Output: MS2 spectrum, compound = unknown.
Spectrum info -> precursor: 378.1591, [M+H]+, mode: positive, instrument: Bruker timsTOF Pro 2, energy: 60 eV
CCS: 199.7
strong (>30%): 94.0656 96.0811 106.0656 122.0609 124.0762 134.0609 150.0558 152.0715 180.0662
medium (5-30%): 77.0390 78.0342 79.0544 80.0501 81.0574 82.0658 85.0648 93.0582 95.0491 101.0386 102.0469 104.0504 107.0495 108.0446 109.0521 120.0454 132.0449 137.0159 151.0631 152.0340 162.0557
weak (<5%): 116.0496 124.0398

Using [M+H]+, the arithmetic 378.1591 - 1.0073 gives 377.1518 Da for M.
How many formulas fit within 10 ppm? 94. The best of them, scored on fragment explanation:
C15H25FN3O5P +0.6 ppm, 100%
C17H23N5O3S -0.9 ppm, 100%
C14H21F2N5O5 +2.0 ppm, 100%
C19H24ClN3O3 +3.2 ppm, 100%
C18H24N3O4P +3.7 ppm, 100%
Coverage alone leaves C19H24ClN3O3 and C17H23N5O3S tied. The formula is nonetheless C19H24ClN3O3 (+3.2 ppm, RDBE 9).
Top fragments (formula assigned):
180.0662 C9H10NO3+, loss of C10H15ClN2
152.0715 C8H10NO2+, loss of C11H15ClN2O
150.0558 C8H8NO2+, loss of C11H17ClN2O
134.0609 C8H8NO+, loss of C11H17ClN2O2
122.0609 C7H8NO+, loss of C12H17ClN2O2
106.0656 C7H8N+, loss of C12H17ClN2O3
94.0656 C6H8N+, loss of C13H17ClN2O3
The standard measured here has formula C19H24ClN3O3 and structure CN(C)C(CNC(=O)c1coc(C2CCOCC2)n1)c1ccc(Cl)cc1.
